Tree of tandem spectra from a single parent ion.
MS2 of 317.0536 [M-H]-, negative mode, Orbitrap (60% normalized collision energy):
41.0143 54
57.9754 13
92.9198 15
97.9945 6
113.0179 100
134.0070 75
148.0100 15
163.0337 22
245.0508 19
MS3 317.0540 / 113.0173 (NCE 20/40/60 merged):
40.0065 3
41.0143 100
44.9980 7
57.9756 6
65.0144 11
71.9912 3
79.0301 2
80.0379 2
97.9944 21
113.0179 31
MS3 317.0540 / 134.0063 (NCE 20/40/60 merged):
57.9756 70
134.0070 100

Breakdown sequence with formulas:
C14H13N4OS2-, minus C10H8N2OS gives C4H5N2S-
C14H13N4OS2-, minus C7H9N3OS gives C7H4NS-
1. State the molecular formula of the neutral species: C14H14N4OS2
2. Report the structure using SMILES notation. Cc1csc(NC(=O)CN(C)c2nc3ccccc3s2)n1
